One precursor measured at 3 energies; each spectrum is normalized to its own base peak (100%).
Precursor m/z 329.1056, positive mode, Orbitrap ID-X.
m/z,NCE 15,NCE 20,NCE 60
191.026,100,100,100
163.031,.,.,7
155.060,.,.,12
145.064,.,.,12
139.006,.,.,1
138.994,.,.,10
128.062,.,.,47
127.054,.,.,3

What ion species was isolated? [M+H]+
MolecularFormula: C18H17ClN2O2
Enter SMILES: Clc1ccc(-c2ccc(CNCCOc3ccccn3)o2)cc1
